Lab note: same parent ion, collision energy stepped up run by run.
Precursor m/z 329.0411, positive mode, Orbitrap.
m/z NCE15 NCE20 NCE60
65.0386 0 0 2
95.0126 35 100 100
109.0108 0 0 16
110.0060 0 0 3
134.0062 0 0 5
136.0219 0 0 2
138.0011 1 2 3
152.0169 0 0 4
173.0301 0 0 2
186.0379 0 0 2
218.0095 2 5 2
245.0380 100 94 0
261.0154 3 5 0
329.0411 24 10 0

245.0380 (C12H9N2O2S+) is most intense at low collision energy but is overtaken by 95.0126 (C5H3O2+) at high collision energy.
adduct	[M+H]+
fragments	245.0380 C12H9N2O2S+, 109.0108 C6H5S+, 95.0126 C5H3O2+
formula	C16H12N2O2S2
smiles	O=C(c1ccco1)N1N=C(c2cccs2)CC1c1cccs1
